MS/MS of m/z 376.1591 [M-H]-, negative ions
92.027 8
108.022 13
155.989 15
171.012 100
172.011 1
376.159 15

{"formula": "C20H27NO4S", "fragments": "171.012 C7H7O3S-, 155.989 C6H4O3S-, 92.027 C6H4O-", "smiles": "CC(Oc1ccc(S(C)(=O)=O)cc1)C(=O)NC12CC3CC(CC(C3)C1)C2", "name": "N-(adamantan-1-yl)-2-(4-methanesulfonylphenoxy)propanamide", "instrument": "Bruker timsTOF Pro 2", "collision_energy": "20/40/60 eV combined", "ccs": "194.2"}
